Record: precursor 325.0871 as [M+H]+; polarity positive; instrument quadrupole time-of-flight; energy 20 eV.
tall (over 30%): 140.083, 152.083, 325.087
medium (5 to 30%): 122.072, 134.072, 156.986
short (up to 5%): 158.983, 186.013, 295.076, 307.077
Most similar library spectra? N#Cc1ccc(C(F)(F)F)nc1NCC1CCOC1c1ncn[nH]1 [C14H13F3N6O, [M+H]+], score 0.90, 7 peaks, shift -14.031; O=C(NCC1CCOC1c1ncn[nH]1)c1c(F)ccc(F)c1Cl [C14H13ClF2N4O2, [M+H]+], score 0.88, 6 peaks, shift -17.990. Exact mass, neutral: 324.0789. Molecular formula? C14H14ClFN4O2. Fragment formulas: 307.077 C14H13ClFN4O+; 186.013 C8H6ClFNO+; 156.986 C7H3ClFO+. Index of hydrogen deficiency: 9. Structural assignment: O1CCC(CNC(=O)c2cccc(Cl)c2F)C1c1ncn[nH]1.
